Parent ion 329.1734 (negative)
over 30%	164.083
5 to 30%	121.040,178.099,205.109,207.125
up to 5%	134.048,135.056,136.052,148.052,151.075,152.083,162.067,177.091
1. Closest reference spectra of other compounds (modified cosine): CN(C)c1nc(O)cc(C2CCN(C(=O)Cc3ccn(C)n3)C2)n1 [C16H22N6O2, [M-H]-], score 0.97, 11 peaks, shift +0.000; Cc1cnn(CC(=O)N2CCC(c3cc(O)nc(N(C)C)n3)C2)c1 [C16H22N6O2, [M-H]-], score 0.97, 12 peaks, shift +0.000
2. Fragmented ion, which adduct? [M-H]-
3. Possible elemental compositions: C8H24ClFN10O (-0.1 ppm), C16H22N6O2 (+0.8 ppm), C21H24F2O (+3.5 ppm), C15H27ClN4O2 (-4.8 ppm); 34 CHNOPSFCl formulas within 10 ppm
4. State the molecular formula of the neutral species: C16H22N6O2
5. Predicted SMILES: CN(C)c1nc(O)cc(C2CCN(C(=O)Cc3cnn(C)c3)C2)n1
6. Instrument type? Bruker timsTOF Pro 2
7. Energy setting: 60 eV
8. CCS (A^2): 189.3
